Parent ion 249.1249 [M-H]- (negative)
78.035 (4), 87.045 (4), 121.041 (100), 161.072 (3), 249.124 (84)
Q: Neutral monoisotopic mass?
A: 250.1317
Q: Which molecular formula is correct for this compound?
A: C13H18N2O3
Q: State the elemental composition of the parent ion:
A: C13H17N2O3-
Q: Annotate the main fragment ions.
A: 121.041 C6H5N2O-; 87.045 C4H7O2-; 78.035 C5H4N-
Q: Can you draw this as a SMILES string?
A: CC(C)(NC(=O)c1cccnc1)C(C)(C)C(=O)O
Q: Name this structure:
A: 2,2,3-trimethyl-3-[(pyridin-3-yl)formamido]butanoic acid
Q: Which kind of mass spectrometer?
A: Bruker timsTOF Pro 2
Q: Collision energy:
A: 20/40/60 eV combined
Q: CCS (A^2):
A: 159.1
